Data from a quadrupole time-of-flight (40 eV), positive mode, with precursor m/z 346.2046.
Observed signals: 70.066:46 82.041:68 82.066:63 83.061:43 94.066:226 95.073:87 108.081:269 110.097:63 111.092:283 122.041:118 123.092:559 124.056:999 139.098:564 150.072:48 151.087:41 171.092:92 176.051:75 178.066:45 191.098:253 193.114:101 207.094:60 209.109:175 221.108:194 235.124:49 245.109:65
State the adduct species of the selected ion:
[M+H]+
Neutral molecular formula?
C18H24FN5O
Enter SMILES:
CN(Cc1cn(C(C)(C)C)nn1)C1CCN(c2ccccc2F)C1=O
